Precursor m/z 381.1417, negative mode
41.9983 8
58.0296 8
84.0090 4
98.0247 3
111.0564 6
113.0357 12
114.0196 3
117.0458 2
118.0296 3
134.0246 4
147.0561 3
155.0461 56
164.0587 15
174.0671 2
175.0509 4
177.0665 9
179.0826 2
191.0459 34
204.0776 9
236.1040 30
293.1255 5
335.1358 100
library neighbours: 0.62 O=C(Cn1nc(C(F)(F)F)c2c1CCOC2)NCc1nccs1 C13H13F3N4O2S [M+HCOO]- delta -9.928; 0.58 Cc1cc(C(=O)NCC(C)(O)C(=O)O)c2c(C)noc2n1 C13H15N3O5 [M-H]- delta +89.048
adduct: [M+HCOO]-
formula: C15H20N4O5
precursor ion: C16H21N4O7-
fragments: 335.1358 C15H19N4O5-; 191.0459 C9H7N2O3-; 155.0461 C6H7N2O3-
neutral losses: CH2O2 (formic acid from the adduct) to 335.1358
diagnostic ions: 41.9983 = cyanate
groups: amide, methoxy, benzene ring
smiles: C(NC(=O)CNC(C)=O)C(=O)Nc1cc(C(=O)NC)ccc1OC
instrument: Orbitrap ID-X, MSn scans merged into one pseudo-MS2
collision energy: NCE 15/20/40/60 merged
